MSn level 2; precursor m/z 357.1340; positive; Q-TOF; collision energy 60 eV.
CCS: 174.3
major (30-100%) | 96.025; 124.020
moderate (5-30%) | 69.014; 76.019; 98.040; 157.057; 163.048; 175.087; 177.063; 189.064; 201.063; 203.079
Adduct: [M+H]+
Neutral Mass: 356.1260
Precursor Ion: C16H17F4N4O+
Fragments: 175.087 C10H11N2O+, 163.048 C6H6F3N2+, 124.020 C6H3FNO+, 96.025 C5H3FN+, 76.019 C5H2N+
Formula: C16H16F4N4O
Rdbe: 9
Groups: amide, pyridine, piperidine, imidazole, trifluoromethyl, aryl fluoride
Smiles: Cn1cc(C(F)(F)F)nc1C1CCCN(C(=O)c2ccncc2F)C1
